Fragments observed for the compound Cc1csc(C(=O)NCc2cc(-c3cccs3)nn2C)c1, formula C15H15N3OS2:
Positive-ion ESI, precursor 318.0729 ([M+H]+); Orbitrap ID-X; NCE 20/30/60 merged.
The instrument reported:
DOMINANT, > 30 % at m/z 177.0479; 318.0730.
INTERMEDIATE, 5–30 % at m/z 165.0479; 125.0052; 136.0212; 134.0181; 150.0369.
MINOR, ≤ 5 % at m/z 148.0212; 109.0103; 117.0568; 135.0259.
